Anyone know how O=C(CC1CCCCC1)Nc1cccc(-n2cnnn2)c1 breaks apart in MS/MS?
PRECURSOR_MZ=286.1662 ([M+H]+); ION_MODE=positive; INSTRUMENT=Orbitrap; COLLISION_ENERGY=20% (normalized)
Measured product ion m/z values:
+++ (30-100%):
134.071 286.166
++ (5-30%):
55.054 97.101 113.071 174.091
+ (0-5%):
131.085 258.160
